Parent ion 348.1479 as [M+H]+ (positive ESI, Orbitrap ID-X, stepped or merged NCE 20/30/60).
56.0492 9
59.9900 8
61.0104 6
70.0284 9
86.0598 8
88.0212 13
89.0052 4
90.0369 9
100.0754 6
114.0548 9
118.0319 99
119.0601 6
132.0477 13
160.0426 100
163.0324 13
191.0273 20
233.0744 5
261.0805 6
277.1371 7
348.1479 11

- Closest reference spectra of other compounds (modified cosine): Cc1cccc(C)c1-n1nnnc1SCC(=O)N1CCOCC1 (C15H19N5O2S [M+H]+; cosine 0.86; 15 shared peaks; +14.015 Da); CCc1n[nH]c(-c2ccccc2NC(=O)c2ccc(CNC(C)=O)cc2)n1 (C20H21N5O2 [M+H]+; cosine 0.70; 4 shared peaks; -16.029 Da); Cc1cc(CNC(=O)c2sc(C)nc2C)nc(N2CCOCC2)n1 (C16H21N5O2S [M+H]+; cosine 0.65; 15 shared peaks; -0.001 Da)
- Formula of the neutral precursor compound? C16H21N5O2S
- Top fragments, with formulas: 160.0426 C6H10NO2S+; 132.0477 C5H10NOS+; 118.0319 C4H8NOS+; 114.0548 C5H8NO2+; 88.0212 C3H6NS+
- Please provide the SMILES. CC(C)c1ccc(-n2nnnc2SCC(=O)N2CCOCC2)cc1
